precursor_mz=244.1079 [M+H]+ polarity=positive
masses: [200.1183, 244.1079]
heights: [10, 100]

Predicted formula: C13H13N3O2. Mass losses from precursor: CO2 (carbon dioxide) to 200.1183. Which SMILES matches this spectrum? O=C(O)C1CCCN1c1ncnc2ccccc12. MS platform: Orbitrap ID-X. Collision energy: NCE 20%.
